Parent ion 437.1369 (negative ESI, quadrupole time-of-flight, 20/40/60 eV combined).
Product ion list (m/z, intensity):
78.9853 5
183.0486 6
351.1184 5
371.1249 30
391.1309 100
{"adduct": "[M+HCOO]-", "neutral_mass": "392.1381", "formula": "C17H23F3N2O3S", "neutral_losses": "CH2O2 (formic acid from the adduct) to 391.1309", "smiles": "CCc1ccc(C(=O)NC2CCCN(CC(F)(F)F)C2)cc1S(C)(=O)=O"}
